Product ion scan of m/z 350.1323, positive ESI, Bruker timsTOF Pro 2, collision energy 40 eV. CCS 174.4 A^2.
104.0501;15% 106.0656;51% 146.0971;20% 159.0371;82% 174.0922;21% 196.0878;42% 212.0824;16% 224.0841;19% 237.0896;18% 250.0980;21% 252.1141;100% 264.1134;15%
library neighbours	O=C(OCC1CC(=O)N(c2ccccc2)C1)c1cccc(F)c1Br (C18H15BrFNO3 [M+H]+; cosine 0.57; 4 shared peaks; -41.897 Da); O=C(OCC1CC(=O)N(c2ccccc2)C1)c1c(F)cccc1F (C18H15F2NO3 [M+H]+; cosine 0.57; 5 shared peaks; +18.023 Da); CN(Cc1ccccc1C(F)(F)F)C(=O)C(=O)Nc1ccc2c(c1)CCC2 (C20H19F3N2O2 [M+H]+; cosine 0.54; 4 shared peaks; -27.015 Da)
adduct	[M+H]+
candidate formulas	C17H20FN3O2S (-2.9 ppm), C8H19F3N7O3P (+3.2 ppm), C17H17F2N3O3 (+3.5 ppm), C10H14F3N9O2 (+7.9 ppm); 75 CHNOPSFCl formulas within 10 ppm
formula	C17H17F2N3O3
name	(5-oxo-1-phenylpyrrolidin-3-yl)methyl 5-(difluoromethyl)-1-methyl-1H-pyrazole-4-carboxylate
smiles	Cn1ncc(C(=O)OCC2CC(=O)N(c3ccccc3)C2)c1C(F)F
